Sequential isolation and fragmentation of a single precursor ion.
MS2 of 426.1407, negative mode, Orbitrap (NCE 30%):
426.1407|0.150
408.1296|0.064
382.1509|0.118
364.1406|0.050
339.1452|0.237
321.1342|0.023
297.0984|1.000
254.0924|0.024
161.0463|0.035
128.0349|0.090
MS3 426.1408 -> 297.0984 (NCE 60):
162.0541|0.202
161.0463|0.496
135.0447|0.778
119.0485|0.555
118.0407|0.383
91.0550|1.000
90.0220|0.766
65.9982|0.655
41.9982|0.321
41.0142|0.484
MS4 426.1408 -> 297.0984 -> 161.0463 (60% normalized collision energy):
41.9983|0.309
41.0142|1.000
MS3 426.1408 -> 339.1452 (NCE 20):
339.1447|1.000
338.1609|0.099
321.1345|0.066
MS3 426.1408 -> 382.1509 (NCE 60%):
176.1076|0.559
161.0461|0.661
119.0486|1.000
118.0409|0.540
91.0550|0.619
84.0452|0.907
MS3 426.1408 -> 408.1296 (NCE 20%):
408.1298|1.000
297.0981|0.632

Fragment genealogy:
C20H20N5O6- -(C2HNO3)-> C18H19N4O3-
C20H20N5O6- -(CO2)-> C19H20N5O4-
C20H20N5O6- -(H2O)-> C20H18N5O5-
What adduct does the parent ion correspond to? [M-H]-
From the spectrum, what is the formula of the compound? C20H21N5O6
Putative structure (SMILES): NC1=NC(=O)C2C(CCc3ccc(C(=O)NC(CCC(=O)O)C(=O)O)cc3)=CN=C2N1
Which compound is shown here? Pemetrexed (disodium hemipenta
